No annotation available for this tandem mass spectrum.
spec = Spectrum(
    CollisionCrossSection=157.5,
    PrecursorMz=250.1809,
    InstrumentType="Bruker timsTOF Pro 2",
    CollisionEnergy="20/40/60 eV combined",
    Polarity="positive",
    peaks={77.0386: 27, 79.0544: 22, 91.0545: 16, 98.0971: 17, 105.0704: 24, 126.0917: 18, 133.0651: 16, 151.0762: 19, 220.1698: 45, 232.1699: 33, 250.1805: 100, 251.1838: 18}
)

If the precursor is [M+H-H2O]+, then M = 250.1809 + 17.0033 = 267.1842 Da.
Mass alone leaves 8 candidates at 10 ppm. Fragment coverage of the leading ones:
C15H25NO3 +2.8 ppm, 93%
C9H26N5O2P +6.6 ppm, 45%
C8H22FN7O2 +8.6 ppm, 51%
Discriminating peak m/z 151.0762: C15H25NO3 explains as C9H11O2+; C8H22FN7O2 has no candidate.
With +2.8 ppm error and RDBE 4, C15H25NO3 fits the fragments better than the alternatives.
Formulas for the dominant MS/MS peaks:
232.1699 C15H22NO+, loss of water (H2O)
220.1698 C14H22NO+, loss of formaldehyde (CH2O)
105.0704 C8H9+, loss of C7H15NO2
79.0544 C6H7+, loss of C9H17NO2
77.0386 C6H5+, loss of C9H19NO2
We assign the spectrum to 4-[1-(azepane-1-carbonyl)cyclopropyl]oxan-4-ol, formula C15H25NO3, SMILES O=C(N1CCCCCC1)C1(C2(O)CCOCC2)CC1.
